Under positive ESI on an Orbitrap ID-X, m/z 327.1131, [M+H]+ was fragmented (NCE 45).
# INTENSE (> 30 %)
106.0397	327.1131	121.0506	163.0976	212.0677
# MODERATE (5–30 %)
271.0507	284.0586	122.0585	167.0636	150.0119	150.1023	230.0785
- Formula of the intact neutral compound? C14H14N8S
- What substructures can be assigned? pyrazole
- Structure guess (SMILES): CC(C)Cc1cc(-c2nn3c(-c4cnccn4)nnc3s2)n[nH]1
